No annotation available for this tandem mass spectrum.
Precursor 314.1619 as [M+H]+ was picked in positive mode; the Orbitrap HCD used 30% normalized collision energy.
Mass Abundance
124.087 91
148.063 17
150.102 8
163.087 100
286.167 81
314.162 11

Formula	C16H19N5O2
Smiles	c1cnc(OC)cc1N1CCN(c2nc(C)cc(C)n2)CC1=O
